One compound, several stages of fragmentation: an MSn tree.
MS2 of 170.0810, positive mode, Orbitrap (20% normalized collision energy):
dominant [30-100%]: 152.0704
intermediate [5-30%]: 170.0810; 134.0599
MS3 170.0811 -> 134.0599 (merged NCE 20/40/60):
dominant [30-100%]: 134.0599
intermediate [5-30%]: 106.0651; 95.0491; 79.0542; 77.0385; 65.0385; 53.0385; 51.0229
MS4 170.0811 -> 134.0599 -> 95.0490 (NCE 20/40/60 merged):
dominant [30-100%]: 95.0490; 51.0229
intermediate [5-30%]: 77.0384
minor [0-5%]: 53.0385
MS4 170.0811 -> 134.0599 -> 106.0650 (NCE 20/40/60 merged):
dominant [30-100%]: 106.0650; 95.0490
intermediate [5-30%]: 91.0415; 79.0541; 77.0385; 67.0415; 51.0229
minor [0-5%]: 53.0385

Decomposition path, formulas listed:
C8H12NO3+ -(H4O2)-> C8H8NO+ -(C2HN)-> C6H7O+
C8H12NO3+ -(H4O2)-> C8H8NO+ -(CO)-> C7H8N+
How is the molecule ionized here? [M+H]+
Which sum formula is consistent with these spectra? C8H11NO3
Based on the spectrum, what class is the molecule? Pyridines and derivatives / Pyridoxines
Annotated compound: pyridoxine
Translate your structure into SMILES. Cc1ncc(CO)c(CO)c1O
Which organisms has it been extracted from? Homo sapiens, Escherichia coli
